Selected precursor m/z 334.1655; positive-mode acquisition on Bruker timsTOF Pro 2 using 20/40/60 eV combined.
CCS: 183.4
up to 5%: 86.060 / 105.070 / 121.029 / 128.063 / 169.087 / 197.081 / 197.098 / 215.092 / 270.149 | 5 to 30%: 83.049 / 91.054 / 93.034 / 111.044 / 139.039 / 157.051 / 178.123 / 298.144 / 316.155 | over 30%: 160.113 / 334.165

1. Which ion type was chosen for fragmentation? [M+H]+
2. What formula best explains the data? C18H23NO5
3. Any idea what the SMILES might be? CC1CN(C(=O)C2=CC(O)C(O)C(O)C2)CC(c2ccccc2)O1
4. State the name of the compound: (1R,2S,3R)-5-(2-methyl-6-phenylmorpholine-4-carbonyl)cyclohex-4-ene-1,2,3-triol
